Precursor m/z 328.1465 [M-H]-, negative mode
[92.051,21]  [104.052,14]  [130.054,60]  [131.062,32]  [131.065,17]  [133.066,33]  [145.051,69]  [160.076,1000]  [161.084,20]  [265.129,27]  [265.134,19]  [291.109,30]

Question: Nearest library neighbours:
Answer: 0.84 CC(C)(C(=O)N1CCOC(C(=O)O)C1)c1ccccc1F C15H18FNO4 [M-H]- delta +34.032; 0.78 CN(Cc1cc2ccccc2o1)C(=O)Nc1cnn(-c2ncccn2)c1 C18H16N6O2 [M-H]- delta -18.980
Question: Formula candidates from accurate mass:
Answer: C11H28N3O4PS (-0.1 ppm), C18H20FN3O2 (-0.5 ppm), C13H21ClFN7 (+2.1 ppm), C20H24ClNO (-2.6 ppm); 40 CHNOPSFCl formulas within 10 ppm
Question: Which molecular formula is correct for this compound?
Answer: C18H20FN3O2
Question: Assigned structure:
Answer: c1cc(CNC(=O)C(C)(C)c2ccccc2F)cc(NC(N)=O)c1
Question: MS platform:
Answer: Bruker timsTOF Pro 2
Question: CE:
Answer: 40 eV
Question: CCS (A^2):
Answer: 178.1
